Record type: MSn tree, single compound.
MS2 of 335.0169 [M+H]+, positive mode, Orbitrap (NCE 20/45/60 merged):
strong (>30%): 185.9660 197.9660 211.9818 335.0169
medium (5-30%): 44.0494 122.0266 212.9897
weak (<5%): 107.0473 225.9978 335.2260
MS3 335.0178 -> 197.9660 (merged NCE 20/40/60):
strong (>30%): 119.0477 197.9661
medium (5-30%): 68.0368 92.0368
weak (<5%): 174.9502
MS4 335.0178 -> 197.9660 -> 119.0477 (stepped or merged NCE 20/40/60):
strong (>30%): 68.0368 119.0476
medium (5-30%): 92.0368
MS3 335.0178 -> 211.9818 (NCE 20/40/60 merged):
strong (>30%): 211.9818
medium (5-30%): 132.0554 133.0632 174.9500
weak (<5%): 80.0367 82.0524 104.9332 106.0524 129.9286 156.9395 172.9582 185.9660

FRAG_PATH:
C10H16BrN4O2S+ -(C4H11NO2S)-> C6H5BrN3+ -(Br)-> C6H5N3+
C10H16BrN4O2S+ -(C3H9NO2S)-> C7H7BrN3+
1. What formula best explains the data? C10H15BrN4O2S
2. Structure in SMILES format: CN(CC1CN(c2ncc(Br)cn2)C1)S(C)(=O)=O
